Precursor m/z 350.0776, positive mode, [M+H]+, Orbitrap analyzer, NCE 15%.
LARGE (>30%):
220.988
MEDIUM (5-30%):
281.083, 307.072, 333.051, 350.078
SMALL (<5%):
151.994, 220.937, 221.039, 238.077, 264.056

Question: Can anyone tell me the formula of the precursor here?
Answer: C13H15F3N3O3S+
Question: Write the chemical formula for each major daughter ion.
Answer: 333.051 C13H12F3N2O3S+; 307.072 C12H14F3N2O2S+; 220.988 C8H4F3O2S+
Question: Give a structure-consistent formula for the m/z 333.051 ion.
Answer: C13H12F3N2O3S+
Question: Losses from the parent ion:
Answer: H3N (ammonia) to 333.051; CHNO (isocyanic acid) to 307.072
Question: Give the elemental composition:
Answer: C13H14F3N3O3S
Question: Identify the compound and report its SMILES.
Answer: C1CC(NC(N)=O)CN1C(=O)c1ccccc1[S+]([O-])C(F)(F)F
